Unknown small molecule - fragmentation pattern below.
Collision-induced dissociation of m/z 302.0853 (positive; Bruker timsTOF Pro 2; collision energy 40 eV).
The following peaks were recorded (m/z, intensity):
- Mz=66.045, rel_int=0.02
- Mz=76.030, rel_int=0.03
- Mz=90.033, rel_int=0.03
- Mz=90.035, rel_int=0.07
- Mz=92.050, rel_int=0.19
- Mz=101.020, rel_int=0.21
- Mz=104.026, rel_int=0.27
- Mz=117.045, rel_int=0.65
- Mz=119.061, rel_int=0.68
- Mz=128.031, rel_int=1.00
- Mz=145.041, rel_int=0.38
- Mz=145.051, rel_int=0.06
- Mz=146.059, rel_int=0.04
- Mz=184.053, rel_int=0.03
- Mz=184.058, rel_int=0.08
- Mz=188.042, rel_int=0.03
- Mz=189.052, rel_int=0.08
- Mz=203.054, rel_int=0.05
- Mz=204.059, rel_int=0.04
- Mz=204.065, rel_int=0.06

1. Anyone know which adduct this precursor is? [M+H]+
2. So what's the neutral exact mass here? 301.0775
3. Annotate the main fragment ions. 203.054 C12H7F2N+, 145.051 C7H5N4+, 128.031 C6H4F2N+, 92.050 C6H6N+, 90.033 C6H4N+
4. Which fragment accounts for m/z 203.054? C12H7F2N+
5. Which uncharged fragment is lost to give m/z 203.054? C2H3N4O
6. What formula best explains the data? C14H9F2N5O
7. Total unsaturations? 12
8. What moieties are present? amide, benzene ring, aryl fluoride
9. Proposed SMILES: O=C(Nc1ccc(F)cc1F)c1ccc(-n2cnnn2)cc1
